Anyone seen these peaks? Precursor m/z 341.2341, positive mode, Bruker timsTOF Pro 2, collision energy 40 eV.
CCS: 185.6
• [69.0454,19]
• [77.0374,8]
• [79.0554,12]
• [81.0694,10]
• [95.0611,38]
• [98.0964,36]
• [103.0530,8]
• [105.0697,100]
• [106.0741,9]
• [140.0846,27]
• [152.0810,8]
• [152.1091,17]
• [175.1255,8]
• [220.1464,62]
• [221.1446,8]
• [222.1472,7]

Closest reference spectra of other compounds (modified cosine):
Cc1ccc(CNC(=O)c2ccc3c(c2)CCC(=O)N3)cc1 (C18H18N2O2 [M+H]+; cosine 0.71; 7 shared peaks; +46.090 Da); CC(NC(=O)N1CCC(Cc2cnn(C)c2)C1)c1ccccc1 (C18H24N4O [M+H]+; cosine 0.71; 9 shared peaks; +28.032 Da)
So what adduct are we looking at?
[M+H]+
Q: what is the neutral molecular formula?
C20H28N4O
PRECURSOR_FORMULA:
C20H29N4O+
SMILES:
c1ccc(C(C)NC2(CNC(=O)C(C)n3ccnc3)CCCC2)cc1
